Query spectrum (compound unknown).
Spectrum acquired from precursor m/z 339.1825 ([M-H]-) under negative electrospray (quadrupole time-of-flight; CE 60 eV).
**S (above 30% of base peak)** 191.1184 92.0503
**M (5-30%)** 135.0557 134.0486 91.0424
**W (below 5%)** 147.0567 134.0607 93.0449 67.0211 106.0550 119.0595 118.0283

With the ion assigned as [M-H]-, the free molecule has mass 339.1825 + 1.0073 = 340.1898.
Elemental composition C19H24N4O2 (-0.4 ppm, RDBE 10), picked from 34 formulas within 10 ppm.
With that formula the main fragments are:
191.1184 C11H15N2O-, loss of C8H8N2O
135.0557 C7H7N2O-, loss of C12H16N2O
134.0486 C7H6N2O-, loss of C12H17N2O
92.0503 C6H6N-, loss of C13H17N3O2
91.0424 C6H5N-, loss of C13H18N3O2
Here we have N-[3-(tert-butylcarbamoyl)phenyl]-5H,6H,7H,8H-imidazo[1,5-a]pyridine-7-carboxamide, C19H24N4O2, whose SMILES is CC(C)(C)NC(=O)c1cccc(NC(=O)C2CCn3cncc3C2)c1.
